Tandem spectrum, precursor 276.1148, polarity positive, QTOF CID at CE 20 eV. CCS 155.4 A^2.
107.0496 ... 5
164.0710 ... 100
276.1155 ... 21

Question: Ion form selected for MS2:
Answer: [M+H]+
Question: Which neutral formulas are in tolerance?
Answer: C6H16ClF2N7O (+0.8 ppm), C9H17F4N3S (-1.5 ppm), C14H14FN3O2 (+1.9 ppm), C11H18ClF4N (+4.1 ppm); 23 CHNOPSFCl formulas within 10 ppm
Question: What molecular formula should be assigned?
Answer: C14H14FN3O2
Question: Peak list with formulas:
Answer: 164.0710 C9H10NO2+, 107.0496 C7H7O+
Question: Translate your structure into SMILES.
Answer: NC(=O)COc1cccc(CNc2ncccc2F)c1
Question: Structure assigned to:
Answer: 2-(3-{[(3-fluoropyridin-2-yl)amino]methyl}phenoxy)acetamide
